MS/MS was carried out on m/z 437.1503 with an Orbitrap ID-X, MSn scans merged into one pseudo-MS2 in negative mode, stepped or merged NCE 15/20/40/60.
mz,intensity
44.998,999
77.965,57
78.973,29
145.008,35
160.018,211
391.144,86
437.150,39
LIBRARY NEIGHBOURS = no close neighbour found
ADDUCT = [M+HCOO]-
FORMULA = C18H24N4O4S
SMILES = n1cn(C)cc1S(=O)(=O)N1CCC(C(=O)NCc2cccc(OC)c2)CC1
NAME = N-[(3-METHOXYPHENYL)METHYL]-1-[(1-METHYL-1H-IMIDAZOL-4-YL)SULFONYL]PIPERIDINE-4-CARBOXAMIDE
